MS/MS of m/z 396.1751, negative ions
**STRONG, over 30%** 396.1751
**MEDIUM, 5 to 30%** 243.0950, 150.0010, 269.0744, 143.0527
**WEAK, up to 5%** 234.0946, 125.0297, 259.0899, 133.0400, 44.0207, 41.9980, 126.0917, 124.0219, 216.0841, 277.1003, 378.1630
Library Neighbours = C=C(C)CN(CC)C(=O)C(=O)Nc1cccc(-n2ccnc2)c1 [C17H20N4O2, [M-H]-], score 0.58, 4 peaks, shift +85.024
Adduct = [M-H]-
Neutral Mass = 397.1824
Formula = C22H27N3O2S
Fragments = 269.0744 C15H13N2OS-, 259.0899 C14H15N2OS-, 243.0950 C14H15N2S-, 234.0946 C13H16NOS-, 150.0010 C7H4NOS-, 125.0297 C6H7NS-
Groups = amide; tertiary amine; benzene ring; thiophene
Smiles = NC(=O)c1c(NC(=O)C2CCCCC2)sc2c1CCN(Cc1ccccc1)C2
Instrument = Orbitrap ID-X
Collision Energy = merged NCE 20/45/60
